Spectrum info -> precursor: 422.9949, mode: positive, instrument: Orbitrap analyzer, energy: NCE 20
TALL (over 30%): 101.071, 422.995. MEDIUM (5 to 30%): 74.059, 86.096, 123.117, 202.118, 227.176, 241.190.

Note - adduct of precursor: [M+H]+
Formula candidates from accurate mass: C16H10N2O8S2 (-0.6 ppm), C11H6Cl2F2N8O4 (+4.5 ppm), C9H14Cl2FN6O4PS (-4.7 ppm); 149 CHNOPSFCl formulas within 5 ppm
What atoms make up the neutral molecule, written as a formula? C16H10N2O8S2
What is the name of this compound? Indigotindisulfonic acid
Canonical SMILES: c1cc(S(=O)(=O)O)cc2c1N=C(c1[nH]c3ccc(S(=O)(=O)O)cc3c1O)C2=O
